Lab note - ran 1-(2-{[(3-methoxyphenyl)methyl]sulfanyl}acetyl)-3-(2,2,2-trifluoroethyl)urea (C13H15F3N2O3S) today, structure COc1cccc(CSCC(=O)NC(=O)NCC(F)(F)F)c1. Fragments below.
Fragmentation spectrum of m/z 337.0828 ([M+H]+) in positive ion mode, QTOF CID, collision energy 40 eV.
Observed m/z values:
high: 121.065 [C8H9O+]
mid: 91.055 [C7H7+] 77.039
Ion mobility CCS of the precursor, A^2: 161.3
